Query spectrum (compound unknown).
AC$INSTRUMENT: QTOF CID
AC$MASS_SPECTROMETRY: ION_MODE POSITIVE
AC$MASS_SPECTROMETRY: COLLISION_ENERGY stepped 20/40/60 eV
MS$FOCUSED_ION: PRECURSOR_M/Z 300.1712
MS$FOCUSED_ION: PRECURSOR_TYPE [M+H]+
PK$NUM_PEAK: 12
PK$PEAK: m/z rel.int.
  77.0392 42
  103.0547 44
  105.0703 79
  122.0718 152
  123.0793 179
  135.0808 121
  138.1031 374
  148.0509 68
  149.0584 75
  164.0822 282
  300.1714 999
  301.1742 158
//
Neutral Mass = 299.1634
Precursor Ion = C17H22N3O2+
Formula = C17H21N3O2
Rdbe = 9
Smiles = COc1cccc(C(C)C(=O)Nc2cnc(C(C)C)nc2)c1
